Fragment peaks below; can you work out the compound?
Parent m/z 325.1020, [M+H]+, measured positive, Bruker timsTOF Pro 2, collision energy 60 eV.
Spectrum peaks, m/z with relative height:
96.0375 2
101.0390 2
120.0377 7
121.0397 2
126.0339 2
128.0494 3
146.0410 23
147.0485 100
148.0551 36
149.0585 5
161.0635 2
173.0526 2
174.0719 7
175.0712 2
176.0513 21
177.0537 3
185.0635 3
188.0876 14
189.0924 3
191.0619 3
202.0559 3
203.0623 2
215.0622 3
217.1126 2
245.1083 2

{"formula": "C15H17FN2O3S", "smiles": "CC(C)(CNC(=O)c1cnc2ccc(F)cc2c1)S(C)(=O)=O"}
